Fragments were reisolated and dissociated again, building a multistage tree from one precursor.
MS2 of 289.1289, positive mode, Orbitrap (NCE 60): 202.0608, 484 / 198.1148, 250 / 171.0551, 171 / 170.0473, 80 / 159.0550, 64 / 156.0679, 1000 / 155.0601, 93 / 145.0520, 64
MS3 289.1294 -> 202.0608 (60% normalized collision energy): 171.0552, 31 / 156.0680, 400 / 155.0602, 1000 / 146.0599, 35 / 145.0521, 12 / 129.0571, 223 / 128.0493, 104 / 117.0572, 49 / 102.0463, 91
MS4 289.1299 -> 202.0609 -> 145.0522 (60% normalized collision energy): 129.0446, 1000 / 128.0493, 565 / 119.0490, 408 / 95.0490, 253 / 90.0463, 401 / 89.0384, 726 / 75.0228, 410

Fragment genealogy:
C14H17N4O3+ -(C4H9NO)-> C10H8N3O2+
Ion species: [M+H]+
Determine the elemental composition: C14H16N4O3
SMILES: CC(C)(CNc1ccnc2c([N+](=O)[O-])cccc12)C(N)=O
